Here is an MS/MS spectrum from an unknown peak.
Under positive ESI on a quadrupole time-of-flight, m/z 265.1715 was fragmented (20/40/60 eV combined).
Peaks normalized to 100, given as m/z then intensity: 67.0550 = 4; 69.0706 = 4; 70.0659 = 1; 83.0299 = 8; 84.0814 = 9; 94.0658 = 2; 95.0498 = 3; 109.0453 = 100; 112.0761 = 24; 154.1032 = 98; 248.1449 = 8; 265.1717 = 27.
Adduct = [M+H]+
Formula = C15H21FN2O
Smiles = CCN(Cc1cccc(F)c1)C(=O)C1CCCC1N
